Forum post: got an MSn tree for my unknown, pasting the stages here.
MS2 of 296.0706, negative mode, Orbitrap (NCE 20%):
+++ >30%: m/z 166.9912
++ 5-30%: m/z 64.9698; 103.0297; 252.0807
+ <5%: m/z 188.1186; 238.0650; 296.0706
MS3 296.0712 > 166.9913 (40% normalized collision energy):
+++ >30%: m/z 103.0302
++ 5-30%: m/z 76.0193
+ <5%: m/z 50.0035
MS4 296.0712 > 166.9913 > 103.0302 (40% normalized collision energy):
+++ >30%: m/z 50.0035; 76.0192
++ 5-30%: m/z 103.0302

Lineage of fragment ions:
C12H14N3O4S- -(C6H11NO2)-> C6H3N2O2S- -(O2S)-> C6H3N2-
1. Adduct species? [M-H]-
2. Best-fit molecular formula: C12H15N3O4S
3. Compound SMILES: CC(C)CN(CC(=O)O)S(=O)(=O)c1cncc(C#N)c1
